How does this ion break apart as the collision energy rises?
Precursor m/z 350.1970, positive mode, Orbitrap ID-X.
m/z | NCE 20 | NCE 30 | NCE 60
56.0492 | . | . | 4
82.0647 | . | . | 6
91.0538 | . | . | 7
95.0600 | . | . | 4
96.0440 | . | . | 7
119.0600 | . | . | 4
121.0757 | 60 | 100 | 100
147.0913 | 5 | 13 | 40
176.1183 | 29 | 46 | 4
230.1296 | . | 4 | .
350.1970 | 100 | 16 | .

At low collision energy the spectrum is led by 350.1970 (C20H24N5O+); at high energy, 121.0757 (C7H9N2+) takes over.
Adduct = [M+H]+
Fragments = 176.1183 C10H14N3+; 147.0913 C9H11N2+; 121.0757 C7H9N2+
Formula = C20H23N5O
Smiles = O=C(CN1CCN(c2ccccn2)CC1)N1N=CCC1c1ccccc1
